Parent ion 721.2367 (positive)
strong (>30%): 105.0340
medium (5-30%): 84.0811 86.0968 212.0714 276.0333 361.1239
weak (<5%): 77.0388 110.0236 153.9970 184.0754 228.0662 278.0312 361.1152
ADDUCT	[2M+H]+
FORMULA	C18H20N2O4S
SMILES	O=C(Nc1cc(S(=O)(=O)N2CCCCC2)ccc1O)c1ccccc1
INSTRUMENT	Bruker timsTOF Pro 2
COLLISION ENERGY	60 eV
CCS	253.5
